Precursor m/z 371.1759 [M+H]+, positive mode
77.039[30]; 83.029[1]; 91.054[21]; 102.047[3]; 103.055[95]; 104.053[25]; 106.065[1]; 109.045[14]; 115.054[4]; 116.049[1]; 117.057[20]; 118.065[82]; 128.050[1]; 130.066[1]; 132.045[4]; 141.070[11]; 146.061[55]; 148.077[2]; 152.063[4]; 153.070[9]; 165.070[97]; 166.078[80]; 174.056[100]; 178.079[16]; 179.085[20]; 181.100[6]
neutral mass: 370.1681
formula: C24H22N2O2
fragments: 174.056 C10H8NO2+, 165.070 C13H9+, 103.055 C8H7+
diagnostic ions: 91.054 = benzyl/tropylium; 77.039 = phenyl
groups: amide, lactam, benzene ring
smiles: O=C1CCc2cc(C(=O)NCC(c3ccccc3)c3ccccc3)ccc2N1
instrument: Bruker timsTOF Pro 2
collision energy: 60 eV
ccs: 197.5
